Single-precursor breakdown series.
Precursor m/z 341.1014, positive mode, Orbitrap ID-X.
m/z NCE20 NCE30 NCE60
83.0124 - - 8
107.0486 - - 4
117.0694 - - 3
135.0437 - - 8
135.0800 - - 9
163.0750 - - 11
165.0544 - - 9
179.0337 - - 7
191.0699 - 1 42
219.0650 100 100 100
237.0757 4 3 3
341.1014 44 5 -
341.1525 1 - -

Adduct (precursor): [M+H]+
Which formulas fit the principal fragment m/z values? 219.0650 C12H11O4+; 191.0699 C11H11O3+; 163.0750 C10H11O2+
So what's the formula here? C19H16O6
What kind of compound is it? Phenylpropanoids and polyketides > Homoisoflavonoids
NPClassifier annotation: Polyketides; Chromanes; Chromones
State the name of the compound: Methylophiopogonone A
Putative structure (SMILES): Cc1c(O)c(C)c2occ(Cc3ccc4c(c3)OCO4)c(=O)c2c1O
Which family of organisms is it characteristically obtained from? Asparagaceae
